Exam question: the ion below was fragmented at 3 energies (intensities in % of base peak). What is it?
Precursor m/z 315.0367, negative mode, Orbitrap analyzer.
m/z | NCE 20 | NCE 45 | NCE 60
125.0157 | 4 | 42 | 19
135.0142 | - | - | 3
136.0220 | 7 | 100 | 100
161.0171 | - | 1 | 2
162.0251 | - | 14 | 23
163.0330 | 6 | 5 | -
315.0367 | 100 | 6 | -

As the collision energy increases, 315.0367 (C16H12ClN2OS-) gives way to 136.0220 (C7H6NS-) as the dominant ion.
{"adduct": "[M-H]-", "fragments": "162.0251 C8H6N2S-, 136.0220 C7H6NS-, 125.0157 C7H6Cl-", "formula": "C16H13ClN2OS", "smiles": "N#Cc1c(NC(=O)Cc2ccc(Cl)cc2)sc2c1CCC2"}
